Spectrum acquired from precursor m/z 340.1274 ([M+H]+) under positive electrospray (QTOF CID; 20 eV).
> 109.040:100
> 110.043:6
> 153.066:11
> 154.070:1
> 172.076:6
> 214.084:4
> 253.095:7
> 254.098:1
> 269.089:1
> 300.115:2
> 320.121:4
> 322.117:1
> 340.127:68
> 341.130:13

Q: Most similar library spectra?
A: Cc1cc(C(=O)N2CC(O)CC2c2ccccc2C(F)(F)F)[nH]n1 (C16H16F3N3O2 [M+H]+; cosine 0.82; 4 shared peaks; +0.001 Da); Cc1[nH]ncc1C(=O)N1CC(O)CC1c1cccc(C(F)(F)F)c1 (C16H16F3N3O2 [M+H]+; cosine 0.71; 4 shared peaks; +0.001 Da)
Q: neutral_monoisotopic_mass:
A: 339.1195
Q: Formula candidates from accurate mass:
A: C17H20F2NO2P (+0.4 ppm), C8H18ClF4N7O (+1.1 ppm), C16H16F3N3O2 (+2.0 ppm), C8H20F3N5O4S (+3.9 ppm), C14H21N5OS2 (+4.0 ppm); 64 CHNOPSFCl formulas within 10 ppm
Q: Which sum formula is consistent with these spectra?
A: C16H16F3N3O2
Q: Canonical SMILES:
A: FC(F)(F)c1ccccc1C1CN(C(=O)c2cnn(C)c2)CCO1
